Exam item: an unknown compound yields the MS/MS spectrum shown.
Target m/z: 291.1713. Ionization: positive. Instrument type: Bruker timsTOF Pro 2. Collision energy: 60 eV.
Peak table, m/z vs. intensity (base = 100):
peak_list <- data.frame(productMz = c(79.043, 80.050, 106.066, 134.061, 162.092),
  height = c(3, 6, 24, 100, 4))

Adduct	[M+H]+
Neutral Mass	290.1630
Formula	C16H22N2O3
Rdbe	7
Smiles	O=C(NC1CCCOC1c1ccncc1)C1CCCOC1
Name	N-[(2R,3S)-2-(pyridin-4-yl)oxan-3-yl]oxane-3-carboxamide
